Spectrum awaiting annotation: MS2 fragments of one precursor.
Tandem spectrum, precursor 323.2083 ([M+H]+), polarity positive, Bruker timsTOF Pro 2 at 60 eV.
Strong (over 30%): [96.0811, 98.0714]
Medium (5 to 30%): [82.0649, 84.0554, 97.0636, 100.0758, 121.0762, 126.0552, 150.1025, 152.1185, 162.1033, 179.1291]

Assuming [M+H]+, what neutral mass results? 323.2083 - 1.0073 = 322.2010 Da.
Formula: C16H26N4O3, +1.7 ppm, RDBE 6 (one of 18 candidates at 10 ppm).
Which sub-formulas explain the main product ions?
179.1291 C9H15N4+, loss of C7H12O3
152.1185 C8H14N3+, loss of C8H13NO3
150.1025 C8H12N3+, loss of C8H15NO3
126.0552 C6H8NO2+, loss of C10H19N3O
98.0714 C4H8N3+, loss of C12H19NO3
96.0811 C6H10N+, loss of C10H17N3O3
84.0554 C3H6N3+, loss of C13H21NO3
Possible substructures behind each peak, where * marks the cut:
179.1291 *N1CCCC(*)(Cc2nncn2C)C1
126.0552 *C(=O)N1CCCC(*)(O)C1
98.0714 *Cc1nncn1C
84.0554 *c1nncn1C
What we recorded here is 1-(3-ethoxycyclobutanecarbonyl)-3-[(4-methyl-4H-1,2,4-triazol-3-yl)methyl]piperidin-3-ol, with formula C16H26N4O3 and SMILES C1CCC(O)(Cc2nncn2C)CN1C(=O)C1CC(OCC)C1.
